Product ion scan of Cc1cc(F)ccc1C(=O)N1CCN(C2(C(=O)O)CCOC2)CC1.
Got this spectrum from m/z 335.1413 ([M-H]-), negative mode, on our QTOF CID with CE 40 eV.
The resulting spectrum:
'82.0663': 100
'94.0663': 13
'109.0462': 69
'135.0610': 7
'151.0561': 17
'162.0375': 10
'163.0447': 6
'175.0563': 11
'178.0677': 71
'192.0832': 27
'221.1103': 28
'261.1411': 45
Ion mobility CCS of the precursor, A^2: 183.1
